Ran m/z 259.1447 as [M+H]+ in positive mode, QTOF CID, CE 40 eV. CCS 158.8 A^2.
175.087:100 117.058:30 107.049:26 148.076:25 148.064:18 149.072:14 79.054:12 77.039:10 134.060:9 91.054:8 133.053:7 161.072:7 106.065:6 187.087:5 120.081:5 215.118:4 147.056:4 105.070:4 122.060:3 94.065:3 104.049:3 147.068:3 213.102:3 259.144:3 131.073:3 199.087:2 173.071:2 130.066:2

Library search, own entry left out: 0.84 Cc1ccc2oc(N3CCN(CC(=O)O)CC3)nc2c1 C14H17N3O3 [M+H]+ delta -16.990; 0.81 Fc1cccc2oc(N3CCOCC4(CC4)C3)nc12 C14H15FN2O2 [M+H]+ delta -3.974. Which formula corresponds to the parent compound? C15H18N2O2. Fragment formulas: 175.087 C10H11N2O+; 149.072 C8H9N2O+; 148.064 C8H8N2O+; 107.049 C7H7O+; 79.054 C6H7+. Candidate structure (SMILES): Cc1cccc2nc(N3CCOCC4(CC4)C3)oc12. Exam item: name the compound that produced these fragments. 8-(7-methyl-1,3-benzoxazol-2-yl)-5-oxa-8-azaspiro[2.6]nonane.
